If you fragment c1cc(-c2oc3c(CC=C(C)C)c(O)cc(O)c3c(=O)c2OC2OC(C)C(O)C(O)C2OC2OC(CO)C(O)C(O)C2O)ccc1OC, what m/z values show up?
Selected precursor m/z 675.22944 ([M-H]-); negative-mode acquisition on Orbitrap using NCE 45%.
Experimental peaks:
DOMINANT [30-100%]:
351.08633 [C20H15O6-],366.10978 [C21H18O6-],323.09183 [C19H15O5-],352.09409 [C20H16O6-],367.11749 [C21H19O6-]
INTERMEDIATE [5-30%]:
323.05368 [C18H11O6-],311.05524 [C17H11O6-],295.06039 [C17H11O5-],305.08093 [C19H13O4-],279.10184
MINOR [0-5%]:
217.05039,308.03165 [C17H8O6-]
